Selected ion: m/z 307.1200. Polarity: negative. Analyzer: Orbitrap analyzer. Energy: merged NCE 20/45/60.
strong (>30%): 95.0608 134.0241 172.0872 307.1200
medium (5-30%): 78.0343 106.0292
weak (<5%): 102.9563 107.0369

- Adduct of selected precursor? [M-H]-
- Exercise: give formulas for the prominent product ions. 172.0872 C10H10N3-; 134.0241 C7H4NO2-; 106.0292 C6H4NO-; 95.0608 C5H7N2-; 78.0343 C5H4N-
- What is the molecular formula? C17H16N4O2
- Rings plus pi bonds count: 12
- Proper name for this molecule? 6-(3,5-DIMETHYL-1H-PYRAZOL-1-YL)-N-(4-HYDROXYPHENYL)PYRIDINE-3-CARBOXAMIDE
- 2D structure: Cc1cc(C)n(-c2ccc(C(=O)Nc3ccc(O)cc3)cn2)n1
